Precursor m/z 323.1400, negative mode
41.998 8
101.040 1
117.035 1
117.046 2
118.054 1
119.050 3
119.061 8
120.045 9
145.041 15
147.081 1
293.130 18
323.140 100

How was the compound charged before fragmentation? [M-H]-. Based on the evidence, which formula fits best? C19H20N2O3. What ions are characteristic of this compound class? 41.998 = cyanate. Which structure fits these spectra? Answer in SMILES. O=C(Nc1cnc2c(c1)COCC2)c1cccc(C2CCOC2)c1. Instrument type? Orbitrap ID-X, MSn scans merged into one pseudo-MS2. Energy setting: stepped or merged NCE 20/40/60.
